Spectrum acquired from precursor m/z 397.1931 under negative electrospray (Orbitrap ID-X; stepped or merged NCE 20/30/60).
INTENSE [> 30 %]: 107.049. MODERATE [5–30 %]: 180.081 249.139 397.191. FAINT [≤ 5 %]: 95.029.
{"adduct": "[M-H]-", "formula": "C23H27FN2O3", "name": "N-[(3-FLUOROPHENYL)METHYL]-3-METHYL-1-[2-(3-METHYLPHENOXY)ACETYL]PIPERIDINE-3-CARBOXAMIDE", "smiles": "Cc1cccc(OCC(=O)N2CCCC(C)(C(=O)NCc3cccc(F)c3)C2)c1"}
